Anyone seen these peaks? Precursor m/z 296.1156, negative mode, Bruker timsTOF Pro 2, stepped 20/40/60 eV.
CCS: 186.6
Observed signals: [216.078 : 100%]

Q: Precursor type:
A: [M-H]-
Q: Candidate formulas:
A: C15H15N5O2 (+1.0 ppm), C7H16F5N5O2 (+1.6 ppm), C9H21Cl2N7 (-2.3 ppm); 25 CHNOPSFCl formulas within 10 ppm
Q: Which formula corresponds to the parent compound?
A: C15H15N5O2
Q: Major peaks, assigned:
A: 216.078 C11H10N3O2-
Q: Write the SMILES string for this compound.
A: c1cc(OC)ccc1-c1cc(C(=O)NCc2ncc[nH]2)[nH]n1
